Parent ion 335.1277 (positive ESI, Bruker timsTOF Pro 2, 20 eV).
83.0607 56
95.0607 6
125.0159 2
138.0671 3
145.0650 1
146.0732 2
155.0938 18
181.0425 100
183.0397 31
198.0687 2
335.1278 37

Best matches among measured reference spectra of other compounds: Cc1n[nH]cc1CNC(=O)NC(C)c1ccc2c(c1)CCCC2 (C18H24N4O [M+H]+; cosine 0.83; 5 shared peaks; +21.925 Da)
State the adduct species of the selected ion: [M+H]+
What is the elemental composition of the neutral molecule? C16H19ClN4O2
Product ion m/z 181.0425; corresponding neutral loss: C6H10N4O
Structural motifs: urea, benzene ring, pyrazole, aryl chloride
Enter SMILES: Cn1cc(CNC(=O)NC2CCCOc3cc(Cl)ccc32)cn1
What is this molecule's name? 1-(8-chloro-2,3,4,5-tetrahydro-1-benzoxepin-5-yl)-3-[(1-methyl-1H-pyrazol-4-yl)methyl]urea
